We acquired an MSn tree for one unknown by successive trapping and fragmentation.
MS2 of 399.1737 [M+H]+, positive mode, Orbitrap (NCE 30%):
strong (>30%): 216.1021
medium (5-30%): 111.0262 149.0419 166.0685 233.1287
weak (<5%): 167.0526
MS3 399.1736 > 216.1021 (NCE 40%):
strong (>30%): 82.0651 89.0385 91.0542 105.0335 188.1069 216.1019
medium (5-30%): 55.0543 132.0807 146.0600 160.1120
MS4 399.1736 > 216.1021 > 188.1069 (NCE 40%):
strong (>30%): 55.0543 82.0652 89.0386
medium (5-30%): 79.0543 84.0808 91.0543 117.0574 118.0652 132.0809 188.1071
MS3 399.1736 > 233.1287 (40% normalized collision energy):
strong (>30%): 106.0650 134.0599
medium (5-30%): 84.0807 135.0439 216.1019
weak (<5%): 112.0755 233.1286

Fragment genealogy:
C22H27N2O3S+ -(C9H13NOS)-> C13H14NO2+ -(CO)-> C12H14NO+
C22H27N2O3S+ -(C9H10OS)-> C13H17N2O2+
Formula: C22H26N2O3S
Smiles: CC1(CNC(=O)c2ccc(CN3CCCCC3=O)cc2)OCCc2sccc21
